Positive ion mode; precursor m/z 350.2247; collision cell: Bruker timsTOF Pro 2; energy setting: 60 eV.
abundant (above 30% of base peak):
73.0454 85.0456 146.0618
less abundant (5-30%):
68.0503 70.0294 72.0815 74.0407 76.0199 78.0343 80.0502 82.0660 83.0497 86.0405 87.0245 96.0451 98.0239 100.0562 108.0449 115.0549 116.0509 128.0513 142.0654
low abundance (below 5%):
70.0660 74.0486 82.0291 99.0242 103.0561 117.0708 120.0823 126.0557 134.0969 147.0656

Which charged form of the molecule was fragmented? [M+H]+
Empirical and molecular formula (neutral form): C19H28FN3O2
Proposed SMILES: Cc1ccc(C(CNC(=O)N2CCC(F)(CO)C2)N2CCCC2)cc1
